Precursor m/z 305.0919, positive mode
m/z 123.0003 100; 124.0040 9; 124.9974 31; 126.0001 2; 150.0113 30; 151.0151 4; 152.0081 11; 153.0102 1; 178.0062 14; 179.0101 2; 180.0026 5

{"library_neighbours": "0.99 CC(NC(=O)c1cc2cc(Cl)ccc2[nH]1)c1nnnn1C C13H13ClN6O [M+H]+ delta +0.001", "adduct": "[M+H]+", "neutral_mass": "304.0839", "formula": "C13H13ClN6O", "smiles": "c1(C(=O)NC(C)c2nnnn2C)cc2ccc(Cl)cc2[nH]1", "instrument": "Bruker timsTOF Pro 2", "collision_energy": "60 eV", "ccs": "174.6"}
